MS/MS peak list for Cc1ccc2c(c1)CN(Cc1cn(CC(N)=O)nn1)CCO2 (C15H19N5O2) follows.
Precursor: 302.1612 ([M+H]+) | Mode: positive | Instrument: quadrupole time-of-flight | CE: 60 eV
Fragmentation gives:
m/z (Th) = 77.039, 79.055, 80.050, 81.045, 82.065, 83.061, 91.055, 93.070, 95.061, 103.055, 105.070, 107.060, 109.077, 115.055, 117.071, 119.086, 121.065, 128.062, 145.065, 147.081
RelativeIntensity = 54.6, 23.8, 97.6, 16.8, 14.1, 12.1, 100.0, 16.6, 22.0, 23.4, 45.7, 13.0, 18.9, 31.6, 17.3, 90.3, 54.1, 15.4, 14.2, 15.9
ann = C6H5+, C6H7+, -, C4H5N2+, -, -, C7H7+, C7H9+, -, C8H7+, C8H9+, -, -, C9H7+, C9H9+, C9H11+, C8H9O+, C10H8+, C10H9O+, C10H11O+
CCS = 172.1
